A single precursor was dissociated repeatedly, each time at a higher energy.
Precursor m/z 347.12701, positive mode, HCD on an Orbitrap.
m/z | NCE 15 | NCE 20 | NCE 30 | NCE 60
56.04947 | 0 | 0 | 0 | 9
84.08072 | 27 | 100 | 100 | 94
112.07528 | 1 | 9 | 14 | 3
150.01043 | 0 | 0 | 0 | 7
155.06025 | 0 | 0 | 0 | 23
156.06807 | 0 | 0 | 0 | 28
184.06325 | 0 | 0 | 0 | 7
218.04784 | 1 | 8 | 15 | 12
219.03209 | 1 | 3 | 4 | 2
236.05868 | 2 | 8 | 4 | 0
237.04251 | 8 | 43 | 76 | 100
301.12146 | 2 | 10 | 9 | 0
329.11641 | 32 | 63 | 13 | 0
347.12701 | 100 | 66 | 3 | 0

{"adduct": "[M+H]+", "fragments": "329.11641 C17H18ClN4O+; 301.12146 C16H18ClN4+; 218.04784 C11H9ClN3+; 156.06807 C10H8N2+; 155.06025 C10H7N2+; 112.07528 C6H10NO+; 84.08072 C5H10N+", "formula": "C17H19ClN4O2", "name": "1-(2-chlorophenyl)-5-methyl-N-(2-oxoazepan-3-yl)-1H-pyrazole-3-carboxamide", "smiles": "C1CCC(NC(=O)c2cc(C)n(-c3ccccc3Cl)n2)C(=O)NC1"}
